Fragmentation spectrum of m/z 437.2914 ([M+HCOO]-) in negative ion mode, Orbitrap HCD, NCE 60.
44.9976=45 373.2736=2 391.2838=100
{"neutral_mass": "392.2927", "candidate_formulas": "C17H40N6O2S (-0.4 ppm), C24H40O4 (+1.4 ppm), C21H41FO5 (-1.5 ppm), C25H41FS (+4.8 ppm); 11 CHNOPSFCl formulas within 5 ppm", "formula": "C24H40O4", "fragments": "391.2838 C24H39O4-, 44.9976 CHO2-", "class": "Bile acids, alcohols and derivatives", "groups": "carboxylic acid, alcohol, steroid-type tetracycle", "smiles": "CC(CCC(=O)O)C1CCC2C3CC(O)C4CC(O)CCC4(C)C3CCC12C", "name": "Hyodeoxycholic acid", "reported_from": "Mus musculus, Ginkgo biloba"}
